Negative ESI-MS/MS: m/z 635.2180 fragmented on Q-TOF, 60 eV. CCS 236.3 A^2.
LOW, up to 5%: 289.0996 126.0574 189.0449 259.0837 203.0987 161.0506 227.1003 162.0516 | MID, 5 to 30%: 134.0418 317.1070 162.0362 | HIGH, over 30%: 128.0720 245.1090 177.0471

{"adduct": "[2M-H]-", "formula": "C15H15FN4O3", "smiles": "CC1(C(=O)O)CCN(C(=O)c2cn(-c3ccc(F)cc3)nn2)C1"}
